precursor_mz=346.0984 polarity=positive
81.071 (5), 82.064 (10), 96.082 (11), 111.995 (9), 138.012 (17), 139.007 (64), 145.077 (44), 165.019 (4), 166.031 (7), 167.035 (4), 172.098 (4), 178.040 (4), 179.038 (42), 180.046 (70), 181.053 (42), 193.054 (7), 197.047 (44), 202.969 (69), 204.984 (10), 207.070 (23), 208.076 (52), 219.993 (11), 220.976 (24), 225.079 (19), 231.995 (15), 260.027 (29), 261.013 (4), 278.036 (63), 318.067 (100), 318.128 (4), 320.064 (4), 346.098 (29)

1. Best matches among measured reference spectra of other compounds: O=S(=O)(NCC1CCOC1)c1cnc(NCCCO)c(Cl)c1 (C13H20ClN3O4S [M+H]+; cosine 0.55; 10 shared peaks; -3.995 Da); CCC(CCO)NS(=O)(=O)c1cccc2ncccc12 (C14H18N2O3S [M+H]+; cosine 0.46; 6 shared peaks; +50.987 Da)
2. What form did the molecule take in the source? [M+H]+
3. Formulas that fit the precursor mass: C14H20ClN3O3S (-0.8 ppm), C18H17FNO3P (-5.5 ppm), C10H16ClN9OS (+7.0 ppm), C12H17ClFN7S (-8.0 ppm); 85 CHNOPSFCl formulas within 10 ppm
4. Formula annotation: C14H20ClN3O3S
5. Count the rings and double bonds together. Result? 6
6. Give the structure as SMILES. O=S(=O)(c1cnc(NCCCO)c(Cl)c1)N1CCCC2CC21
7. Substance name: 3-[(5-{2-azabicyclo[4.1.0]heptane-2-sulfonyl}-3-chloropyridin-2-yl)amino]propan-1-ol
8. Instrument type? Bruker timsTOF Pro 2
9. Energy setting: 40 eV
10. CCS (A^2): 181.5
